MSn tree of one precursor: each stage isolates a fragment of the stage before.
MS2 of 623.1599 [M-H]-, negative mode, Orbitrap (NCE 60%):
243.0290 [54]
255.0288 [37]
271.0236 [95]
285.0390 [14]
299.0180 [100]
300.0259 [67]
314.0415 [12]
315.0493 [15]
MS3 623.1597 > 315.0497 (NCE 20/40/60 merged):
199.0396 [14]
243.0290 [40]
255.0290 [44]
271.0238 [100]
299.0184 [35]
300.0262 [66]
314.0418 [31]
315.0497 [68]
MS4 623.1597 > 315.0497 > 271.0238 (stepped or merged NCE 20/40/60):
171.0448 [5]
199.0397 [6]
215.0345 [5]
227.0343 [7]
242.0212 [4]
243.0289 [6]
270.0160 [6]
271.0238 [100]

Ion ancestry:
C28H31O16- -(C12H20O9)-> C16H11O7- -(C2H4O)-> C14H7O6-
- Candidate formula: C28H32O16
- SMILES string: COc1cc(-c2oc3cc(O)cc(O)c3c(=O)c2OC2OC(COC3OC(C)C(O)C(O)C3O)C(O)C(O)C2O)ccc1O
- Natural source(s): Calendula officinalis, Ginkgo biloba, Artemisia capillaris and others
